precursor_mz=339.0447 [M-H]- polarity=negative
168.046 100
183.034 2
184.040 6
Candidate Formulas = C17H12N2O4S (+0.6 ppm), C8H11F3N8S2 (+5.8 ppm), C11H12ClF3N4O3 (-8.9 ppm); 119 CHNOPSFCl formulas within 10 ppm
Formula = C17H12N2O4S
Rdbe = 13
Smiles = O=C1Nc2ccc(S(=O)(=O)Nc3ccccc3O)c3cccc1c23
Instrument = Bruker timsTOF Pro 2
Collision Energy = 60 eV
Ccs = 184.8
